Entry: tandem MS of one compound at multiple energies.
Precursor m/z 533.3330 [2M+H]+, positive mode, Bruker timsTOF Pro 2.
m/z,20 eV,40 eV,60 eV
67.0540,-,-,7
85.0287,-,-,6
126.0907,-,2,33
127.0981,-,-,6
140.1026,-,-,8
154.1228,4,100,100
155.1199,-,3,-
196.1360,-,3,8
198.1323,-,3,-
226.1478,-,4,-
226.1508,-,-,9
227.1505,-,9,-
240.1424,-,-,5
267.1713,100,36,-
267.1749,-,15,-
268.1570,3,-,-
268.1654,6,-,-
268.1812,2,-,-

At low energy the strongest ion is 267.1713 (C14H23N2O3+), but at high energy 154.1228 (C9H16NO+) outgrows it.
Main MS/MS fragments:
267.1713 C14H23N2O3+; 154.1228 C9H16NO+; 126.0907 C7H12NO+
Identify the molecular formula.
C14H22N2O3
Candidate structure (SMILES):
CC(=O)N1CC(C(=O)N2CCCOC3CCCC32)C1
